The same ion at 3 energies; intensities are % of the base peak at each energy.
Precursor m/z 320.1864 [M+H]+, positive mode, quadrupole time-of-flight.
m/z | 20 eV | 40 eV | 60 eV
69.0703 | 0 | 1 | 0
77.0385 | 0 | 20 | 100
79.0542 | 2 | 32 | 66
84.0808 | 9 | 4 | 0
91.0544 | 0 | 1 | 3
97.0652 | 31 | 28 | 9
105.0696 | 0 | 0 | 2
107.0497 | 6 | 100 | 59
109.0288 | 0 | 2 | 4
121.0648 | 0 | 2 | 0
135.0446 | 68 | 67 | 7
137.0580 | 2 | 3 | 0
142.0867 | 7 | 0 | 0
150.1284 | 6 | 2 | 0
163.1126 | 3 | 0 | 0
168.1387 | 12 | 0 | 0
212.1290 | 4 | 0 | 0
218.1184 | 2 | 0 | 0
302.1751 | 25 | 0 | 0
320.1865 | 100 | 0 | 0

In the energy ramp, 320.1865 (C18H26NO4+) starts as the base peak and 77.0385 (C6H5+) ends as it.
Formula	C18H25NO4
Smiles	CC1(C)CN(C(=O)c2ccoc2C2CC2)CC2(CCCOC2)O1
